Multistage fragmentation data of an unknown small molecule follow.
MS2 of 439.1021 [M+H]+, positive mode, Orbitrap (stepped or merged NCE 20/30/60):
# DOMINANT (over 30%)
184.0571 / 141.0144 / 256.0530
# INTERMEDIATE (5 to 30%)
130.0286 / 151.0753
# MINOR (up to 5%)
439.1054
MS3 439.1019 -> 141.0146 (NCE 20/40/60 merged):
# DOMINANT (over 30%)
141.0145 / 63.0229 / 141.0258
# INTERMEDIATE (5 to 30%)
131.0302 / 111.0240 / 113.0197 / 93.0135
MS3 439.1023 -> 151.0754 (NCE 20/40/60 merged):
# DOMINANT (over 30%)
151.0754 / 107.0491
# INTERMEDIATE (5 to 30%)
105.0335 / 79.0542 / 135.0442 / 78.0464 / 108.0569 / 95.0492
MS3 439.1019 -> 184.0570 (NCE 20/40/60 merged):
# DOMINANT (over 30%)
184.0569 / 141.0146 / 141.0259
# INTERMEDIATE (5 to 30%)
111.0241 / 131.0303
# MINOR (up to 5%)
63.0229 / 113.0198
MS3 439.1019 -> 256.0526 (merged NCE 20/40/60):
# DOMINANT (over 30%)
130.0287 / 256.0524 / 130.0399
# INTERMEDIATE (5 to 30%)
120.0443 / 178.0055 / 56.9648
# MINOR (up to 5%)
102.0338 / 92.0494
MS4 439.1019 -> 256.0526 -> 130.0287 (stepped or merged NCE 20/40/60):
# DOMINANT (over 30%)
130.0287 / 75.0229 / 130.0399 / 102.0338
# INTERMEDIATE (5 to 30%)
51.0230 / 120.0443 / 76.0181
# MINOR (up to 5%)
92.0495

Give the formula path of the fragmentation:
C24H18ClF2N2O2+ -(C17H15ClN2O)-> C7H3F2O+
C24H18ClF2N2O2+ -(C15H10ClNO)-> C9H8F2NO+
C24H18ClF2N2O2+ -(C9H7F2NO)-> C15H11ClNO+ -(C7H7Cl)-> C8H4NO+
{"formula": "C24H17ClF2N2O2", "smiles": "Cc1cc(C23c4ccccc4C(=O)N2CCN3C(=O)c2ccc(F)c(F)c2)ccc1Cl", "name": "(R)-VU 6008667"}
